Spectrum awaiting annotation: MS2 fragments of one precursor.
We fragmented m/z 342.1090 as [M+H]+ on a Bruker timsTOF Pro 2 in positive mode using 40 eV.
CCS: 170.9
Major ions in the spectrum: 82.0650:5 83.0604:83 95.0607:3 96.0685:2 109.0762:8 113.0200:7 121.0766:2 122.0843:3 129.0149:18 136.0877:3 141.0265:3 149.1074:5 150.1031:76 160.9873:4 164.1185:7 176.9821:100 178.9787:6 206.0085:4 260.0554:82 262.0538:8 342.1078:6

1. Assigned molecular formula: C15H17F2N3O2S
2. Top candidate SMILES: Cn1nccc1C1CCCCN1S(=O)(=O)c1ccc(F)cc1F
